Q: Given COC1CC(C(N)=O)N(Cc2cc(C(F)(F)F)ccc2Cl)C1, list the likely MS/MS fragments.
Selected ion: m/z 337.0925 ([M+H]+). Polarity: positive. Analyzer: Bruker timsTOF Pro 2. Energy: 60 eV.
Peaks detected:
strong (>30%): 193.003 [C8H5ClF3+]
medium (5-30%): 143.007 158.035
weak (<5%): 137.020 [C8H3F2+] 138.028 [C8H4F2+] 157.027 [C8H4F3+] 172.998
